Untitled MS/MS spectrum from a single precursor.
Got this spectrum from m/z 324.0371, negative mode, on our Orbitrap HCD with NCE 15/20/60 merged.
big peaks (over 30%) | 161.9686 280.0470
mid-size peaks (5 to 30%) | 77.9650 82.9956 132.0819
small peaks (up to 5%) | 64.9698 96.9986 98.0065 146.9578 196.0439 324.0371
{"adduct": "[M-H]-", "neutral_losses": "CO2 (carbon dioxide) to 280.0470", "formula": "C14H15NO4S2", "smiles": "O=C(O)Cc1ccc(CCNS(=O)(=O)c2ccsc2)cc1"}
